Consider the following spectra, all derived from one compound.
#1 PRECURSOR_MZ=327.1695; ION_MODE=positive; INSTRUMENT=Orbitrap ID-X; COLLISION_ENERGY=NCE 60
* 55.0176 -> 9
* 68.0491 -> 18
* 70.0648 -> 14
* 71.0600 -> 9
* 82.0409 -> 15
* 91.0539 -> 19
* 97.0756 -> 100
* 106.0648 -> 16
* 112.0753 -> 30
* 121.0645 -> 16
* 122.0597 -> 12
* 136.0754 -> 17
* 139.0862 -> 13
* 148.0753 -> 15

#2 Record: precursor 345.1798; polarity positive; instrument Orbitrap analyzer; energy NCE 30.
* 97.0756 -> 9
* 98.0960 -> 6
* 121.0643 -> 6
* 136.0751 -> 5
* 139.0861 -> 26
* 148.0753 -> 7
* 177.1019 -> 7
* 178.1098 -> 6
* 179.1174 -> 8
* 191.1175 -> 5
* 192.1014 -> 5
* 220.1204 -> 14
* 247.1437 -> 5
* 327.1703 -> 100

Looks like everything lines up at 344.1728 from 327.1695 as [M+H-H2O]+, 344.1725 from 345.1798 as [M+H]+ neutral.
Molecular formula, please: C19H24N2O4. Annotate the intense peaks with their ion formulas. from the [M+H]+ precursor, 327.1703 C19H23N2O3+; 220.1204 C12H16N2O2+; 179.1174 C10H15N2O+; 139.0861 C7H11N2O+; 97.0756 C5H9N2+. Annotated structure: Cc1ccccc1OCC(=O)N1CCN(CC(O)c2ccco2)CC1.
